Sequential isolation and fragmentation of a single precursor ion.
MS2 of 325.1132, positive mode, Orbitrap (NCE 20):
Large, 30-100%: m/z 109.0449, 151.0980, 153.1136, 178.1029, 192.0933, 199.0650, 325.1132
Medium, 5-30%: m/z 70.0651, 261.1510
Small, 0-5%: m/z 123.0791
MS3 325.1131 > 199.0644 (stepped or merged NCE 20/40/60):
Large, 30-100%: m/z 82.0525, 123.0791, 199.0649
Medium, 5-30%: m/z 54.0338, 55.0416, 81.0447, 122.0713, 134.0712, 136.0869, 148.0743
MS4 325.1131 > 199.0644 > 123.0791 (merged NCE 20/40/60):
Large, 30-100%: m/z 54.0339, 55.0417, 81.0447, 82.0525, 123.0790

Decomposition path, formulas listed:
C14H18FN4O2S+ -(C7H7FO)-> C7H11N4OS+ -(CH2NOS)-> C6H9N3+
Adduct: [M+H]+
Formula: C14H17FN4O2S
Smiles: Cc1nc(C2CCCN2S(=O)(=O)Cc2cccc(F)c2)n[nH]1
Name: 3-{1-[(3-FLUOROPHENYL)METHANESULFONYL]PYRROLIDIN-2-YL}-5-METHYL-4H-1,2,4-TRIAZOLE
